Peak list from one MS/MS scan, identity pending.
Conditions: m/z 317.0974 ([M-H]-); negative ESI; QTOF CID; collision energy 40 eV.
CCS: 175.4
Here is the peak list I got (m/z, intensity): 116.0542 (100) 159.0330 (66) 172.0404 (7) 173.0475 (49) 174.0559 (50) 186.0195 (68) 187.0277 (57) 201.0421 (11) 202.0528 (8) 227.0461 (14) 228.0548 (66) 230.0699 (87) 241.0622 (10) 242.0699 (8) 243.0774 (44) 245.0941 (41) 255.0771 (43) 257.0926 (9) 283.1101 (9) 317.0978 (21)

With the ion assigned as [M-H]-, the free molecule has mass 317.0974 + 1.0073 = 318.1047.
Of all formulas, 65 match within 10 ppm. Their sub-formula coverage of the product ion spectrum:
C9H18N8OS2 +0.6 ppm, 93%
C16H18N2O3S +2.7 ppm, 100%
C14H20F2N2S2 +3.4 ppm, 91%
C8H22N4O5S2 +4.8 ppm, 85%
C11H19ClN6OS +5.4 ppm, 93%
We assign C16H18N2O3S, which fits the MS/MS peaks best (+2.7 ppm; RDBE = 9).
Given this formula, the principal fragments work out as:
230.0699 C12H10N2O3-, loss of C4H7S
228.0548 C12H8N2O3-, loss of C4H9S
186.0195 C10H4NO3-, loss of C6H13NS
174.0559 C10H8NO2-, loss of C6H9NOS
173.0475 C10H7NO2-, loss of C6H10NOS
159.0330 C9H5NO2-, loss of C7H12NOS
116.0542 C5H10NS-, loss of C11H7NO3
Give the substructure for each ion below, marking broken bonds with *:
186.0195 *Oc1ccc2c(O)c(C(*)=O)cnc2c1
174.0559 *c1cnc2cc(OC)ccc2c1O
173.0475 *c1cnc2cc(OC)ccc2c1O
159.0330 *Oc1ccc2c(O)c(*)cnc2c1
The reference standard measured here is 7-methoxy-3-(1,4-thiazepane-4-carbonyl)quinolin-4-ol, C16H18N2O3S, COc1ccc2c(O)c(C(=O)N3CCCSCC3)cnc2c1.
